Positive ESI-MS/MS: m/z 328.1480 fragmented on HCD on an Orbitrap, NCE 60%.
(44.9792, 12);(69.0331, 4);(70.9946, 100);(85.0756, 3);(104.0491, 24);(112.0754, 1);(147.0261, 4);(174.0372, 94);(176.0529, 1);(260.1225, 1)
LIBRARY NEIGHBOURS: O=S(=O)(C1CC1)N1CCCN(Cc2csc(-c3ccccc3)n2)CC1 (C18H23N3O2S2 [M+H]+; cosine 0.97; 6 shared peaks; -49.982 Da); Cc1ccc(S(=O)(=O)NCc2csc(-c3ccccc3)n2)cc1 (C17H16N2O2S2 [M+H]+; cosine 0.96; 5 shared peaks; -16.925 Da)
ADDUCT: [M+H]+
NEUTRAL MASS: 327.1405
CANDIDATE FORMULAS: C18H21N3OS (+0.6 ppm), C14H24ClF2NO3 (-1.7 ppm), C17H23ClFNO2 (+1.8 ppm), C10H25N5O3S2 (+2.6 ppm), C16H26NO2PS (-4.5 ppm); 19 CHNOPSFCl formulas within 5 ppm
FORMULA: C18H21N3OS
FRAGMENTS: 174.0372 C10H8NS+, 104.0491 C7H6N+, 69.0331 C4H5O+
SMILES: O=C(C1CC1)N1CCN(Cc2csc(-c3ccccc3)n2)CC1
